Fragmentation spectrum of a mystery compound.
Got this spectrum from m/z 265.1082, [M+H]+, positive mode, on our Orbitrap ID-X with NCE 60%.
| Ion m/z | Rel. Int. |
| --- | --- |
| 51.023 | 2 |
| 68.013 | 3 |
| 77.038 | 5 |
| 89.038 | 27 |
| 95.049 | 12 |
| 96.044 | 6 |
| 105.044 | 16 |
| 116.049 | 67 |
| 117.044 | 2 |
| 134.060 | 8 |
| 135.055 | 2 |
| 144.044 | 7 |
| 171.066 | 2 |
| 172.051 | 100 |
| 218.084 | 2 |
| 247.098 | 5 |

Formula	C15H12N4O
Smiles	O=C(Nc1ccccc1)c1cn[nH]c1-c1ccccn1
